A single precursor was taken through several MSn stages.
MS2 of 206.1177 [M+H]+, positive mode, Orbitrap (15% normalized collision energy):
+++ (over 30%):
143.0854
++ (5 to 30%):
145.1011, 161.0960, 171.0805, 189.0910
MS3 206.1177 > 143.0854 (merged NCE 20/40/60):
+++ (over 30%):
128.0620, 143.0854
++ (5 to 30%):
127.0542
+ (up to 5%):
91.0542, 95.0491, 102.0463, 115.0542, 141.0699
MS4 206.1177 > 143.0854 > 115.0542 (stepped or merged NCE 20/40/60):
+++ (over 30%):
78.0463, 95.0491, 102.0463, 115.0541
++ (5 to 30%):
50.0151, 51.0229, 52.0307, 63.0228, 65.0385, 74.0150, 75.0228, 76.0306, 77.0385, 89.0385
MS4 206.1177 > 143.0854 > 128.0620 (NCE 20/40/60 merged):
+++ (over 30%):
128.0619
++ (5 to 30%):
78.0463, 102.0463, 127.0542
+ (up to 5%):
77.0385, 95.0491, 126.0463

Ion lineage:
C12H16NO2+ -(CH5NO2)-> C11H11+ -(C2H4)-> C9H7+
C12H16NO2+ -(CH5NO2)-> C11H11+ -(CH3)-> C10H8+
{"formula": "C12H15NO2", "smiles": "C1CCCC(N)(C(=O)O)c2ccccc21"}
